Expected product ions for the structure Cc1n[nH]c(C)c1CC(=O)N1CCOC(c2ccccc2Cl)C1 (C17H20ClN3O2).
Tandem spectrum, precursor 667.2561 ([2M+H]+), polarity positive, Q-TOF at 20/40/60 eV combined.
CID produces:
109.0765 18 C6H9N2+
198.0708 3
334.1319 100 C17H21ClN3O2+
CCS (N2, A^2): 271.1
